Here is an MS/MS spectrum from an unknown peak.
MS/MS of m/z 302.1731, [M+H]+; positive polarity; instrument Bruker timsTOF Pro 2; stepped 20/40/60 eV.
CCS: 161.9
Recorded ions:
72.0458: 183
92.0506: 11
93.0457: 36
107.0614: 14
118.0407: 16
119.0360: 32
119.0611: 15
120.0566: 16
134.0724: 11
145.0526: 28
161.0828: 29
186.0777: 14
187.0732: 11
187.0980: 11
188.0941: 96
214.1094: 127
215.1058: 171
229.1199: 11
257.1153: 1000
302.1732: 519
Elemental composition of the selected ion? C14H20N7O+
Name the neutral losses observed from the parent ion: C2H7N (dimethylamine or ethylamine) to 257.1153
Assigned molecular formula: C14H19N7O
Report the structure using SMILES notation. CN(C)C(=O)N1CCN(c2cncc(-n3cccn3)n2)CC1
